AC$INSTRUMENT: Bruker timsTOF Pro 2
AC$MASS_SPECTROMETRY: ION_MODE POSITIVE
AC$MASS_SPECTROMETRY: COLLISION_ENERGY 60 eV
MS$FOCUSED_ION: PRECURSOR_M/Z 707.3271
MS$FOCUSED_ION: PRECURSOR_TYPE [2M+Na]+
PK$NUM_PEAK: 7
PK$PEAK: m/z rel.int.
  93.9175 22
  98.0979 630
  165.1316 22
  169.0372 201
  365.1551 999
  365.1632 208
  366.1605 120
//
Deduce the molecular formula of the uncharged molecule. C18H22N4O3. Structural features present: amide, benzene ring. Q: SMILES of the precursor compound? CC(=O)NCC(=O)N1CCCCCC1c1noc(-c2ccccc2)n1. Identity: N-{2-oxo-2-[2-(5-phenyl-1,2,4-oxadiazol-3-yl)azepan-1-yl]ethyl}acetamide.
